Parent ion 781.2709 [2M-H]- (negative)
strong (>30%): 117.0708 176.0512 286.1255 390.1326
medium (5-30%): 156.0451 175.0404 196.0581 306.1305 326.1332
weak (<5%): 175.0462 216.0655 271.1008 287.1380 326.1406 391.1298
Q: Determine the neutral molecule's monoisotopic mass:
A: 391.1395
Q: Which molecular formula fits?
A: C21H20F3NO3
Q: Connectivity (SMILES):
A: O=C(O)C1CN(C(=O)c2ccccc2CCC(F)(F)F)CC1c1ccccc1
Q: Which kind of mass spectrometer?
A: Bruker timsTOF Pro 2
Q: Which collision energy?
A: 60 eV
Q: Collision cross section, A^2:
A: 271.4
